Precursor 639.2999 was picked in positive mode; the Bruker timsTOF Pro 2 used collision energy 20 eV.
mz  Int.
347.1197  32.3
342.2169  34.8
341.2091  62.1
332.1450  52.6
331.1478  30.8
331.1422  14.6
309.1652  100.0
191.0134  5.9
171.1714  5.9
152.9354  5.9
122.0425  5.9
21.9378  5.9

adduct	[2M+Na]+
neutral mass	308.1558
formula	C16H24N2O2S
name	N-[(4-methylthiophen-2-yl)methyl]-3-(oxan-4-yl)pyrrolidine-1-carboxamide
smiles	C1COCCC1C1CCN(C(=O)NCc2cc(C)cs2)C1
